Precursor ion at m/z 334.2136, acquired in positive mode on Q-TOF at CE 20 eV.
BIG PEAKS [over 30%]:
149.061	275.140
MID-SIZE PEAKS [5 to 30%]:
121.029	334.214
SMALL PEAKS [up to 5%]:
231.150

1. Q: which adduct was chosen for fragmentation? [M+H]+
2. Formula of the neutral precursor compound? C18H27N3O3
3. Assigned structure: CCOc1ccc(C(=O)N2CCC(NC(=O)N(C)CC)CC2)cc1
